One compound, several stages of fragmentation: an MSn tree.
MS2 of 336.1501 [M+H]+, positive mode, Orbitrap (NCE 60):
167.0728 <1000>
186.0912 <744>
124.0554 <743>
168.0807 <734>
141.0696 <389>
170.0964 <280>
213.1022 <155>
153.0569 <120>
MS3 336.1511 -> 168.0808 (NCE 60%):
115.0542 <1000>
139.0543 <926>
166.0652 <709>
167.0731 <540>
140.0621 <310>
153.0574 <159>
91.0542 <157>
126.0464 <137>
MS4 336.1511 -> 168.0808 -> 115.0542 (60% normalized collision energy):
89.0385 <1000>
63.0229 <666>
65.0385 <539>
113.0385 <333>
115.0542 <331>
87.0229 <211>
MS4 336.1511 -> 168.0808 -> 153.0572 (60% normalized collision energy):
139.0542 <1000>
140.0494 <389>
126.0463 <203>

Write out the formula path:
C20H19FN3O+ -(C8H9FN2O)-> C12H10N+ -(C3H3N)-> C9H7+
C20H19FN3O+ -(C8H9FN2O)-> C12H10N+ -(CH3)-> C11H7N+
Suggest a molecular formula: C20H18FN3O. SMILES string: c1ccc(F)c(C(C)NC(=O)c2cncc(-c3cccc(C)c3)c2)n1.
